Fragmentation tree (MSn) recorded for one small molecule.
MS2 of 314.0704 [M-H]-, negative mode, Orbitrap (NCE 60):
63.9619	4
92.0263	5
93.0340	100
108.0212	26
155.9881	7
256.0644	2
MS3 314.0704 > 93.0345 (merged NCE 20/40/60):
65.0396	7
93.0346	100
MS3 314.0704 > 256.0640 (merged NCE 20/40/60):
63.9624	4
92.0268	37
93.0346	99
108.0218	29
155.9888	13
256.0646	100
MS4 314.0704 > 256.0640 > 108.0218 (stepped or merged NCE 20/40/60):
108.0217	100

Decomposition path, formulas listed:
C13H16NO6S- -(C7H11NO5S)-> C6H5O-
C13H16NO6S- -(C2H2O2)-> C11H14NO4S-
1. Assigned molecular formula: C13H17NO6S
2. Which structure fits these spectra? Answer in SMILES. C1(C)(NS(=O)(=O)c2ccc(OCC(=O)O)cc2)CCOC1
